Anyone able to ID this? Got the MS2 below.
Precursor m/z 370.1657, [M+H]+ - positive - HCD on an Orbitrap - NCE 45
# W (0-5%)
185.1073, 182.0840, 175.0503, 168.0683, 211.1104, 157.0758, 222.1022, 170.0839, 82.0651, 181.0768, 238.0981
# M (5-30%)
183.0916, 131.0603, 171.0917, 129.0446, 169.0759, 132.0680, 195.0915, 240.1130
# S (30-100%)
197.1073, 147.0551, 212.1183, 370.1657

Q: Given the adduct [M+H]+, what is the neutral mass? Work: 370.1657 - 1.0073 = 369.1584 Da.
Within 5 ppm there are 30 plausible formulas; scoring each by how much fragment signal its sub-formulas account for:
C14H23N7O3S +0.3 ppm, 95%
C22H19N5O -1.5 ppm, 98%
C17H19F4N5 +2.1 ppm, 81%
C19H20FN5O2 -4.5 ppm, 100%
C15H24N5O4P +5.0 ppm, 95%
Candidate C22H19N5O preferred (-1.5 ppm, RDBE 16); candidates such as C19H20FN5O2 achieve the same coverage only with more heteroatom kinds.
How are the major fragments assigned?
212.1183 C13H14N3+, loss of C9H6N2O
197.1073 C13H13N2+, loss of C9H7N3O
183.0916 C12H11N2+, loss of C10H9N3O
171.0917 C11H11N2+, loss of C11H9N3O
169.0759 C11H9N2+, loss of C11H11N3O
131.0603 C8H7N2+, loss of C14H13N3O
129.0446 C8H5N2+, loss of C14H15N3O
Result: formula C22H19N5O, SMILES c12ncccc1ccc(C1CCN(C(=O)c3cnc4ccccc4n3)CC1)n2
